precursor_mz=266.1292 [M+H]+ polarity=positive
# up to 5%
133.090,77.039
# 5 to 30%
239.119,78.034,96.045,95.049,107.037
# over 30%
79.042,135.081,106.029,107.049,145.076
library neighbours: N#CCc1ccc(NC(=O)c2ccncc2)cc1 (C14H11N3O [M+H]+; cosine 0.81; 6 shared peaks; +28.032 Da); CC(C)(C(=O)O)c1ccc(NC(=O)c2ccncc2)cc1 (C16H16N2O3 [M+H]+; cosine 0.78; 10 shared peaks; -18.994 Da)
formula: C16H15N3O
fragments: 239.119 C15H15N2O+, 145.076 C9H9N2+, 133.090 C9H11N+, 107.037 C6H5NO+, 106.029 C6H4NO+, 79.042 C5H5N+, 78.034 C5H4N+
smiles: CC(C)(C#N)c1ccc(NC(=O)c2ccncc2)cc1
instrument: Bruker timsTOF Pro 2
collision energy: 40 eV
ccs: 166.0
